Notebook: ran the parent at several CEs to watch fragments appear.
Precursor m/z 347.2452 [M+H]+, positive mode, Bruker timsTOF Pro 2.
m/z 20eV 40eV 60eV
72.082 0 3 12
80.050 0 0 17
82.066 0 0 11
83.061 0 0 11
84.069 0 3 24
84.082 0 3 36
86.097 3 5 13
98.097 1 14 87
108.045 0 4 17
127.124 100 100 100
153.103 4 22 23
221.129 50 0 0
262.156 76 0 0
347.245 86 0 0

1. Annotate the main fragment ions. 262.156 C14H20N3O2+, 221.129 C12H17N2O2+, 153.103 C8H13N2O+, 127.124 C7H15N2+, 108.045 C6H6NO+, 98.097 C6H12N+, 86.097 C5H12N+, 84.082 C5H10N+
2. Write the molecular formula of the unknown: C19H30N4O2
3. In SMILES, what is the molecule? O=C(NCC(c1ccco1)N1CCCCC1)N1CCN(C2CC2)CC1
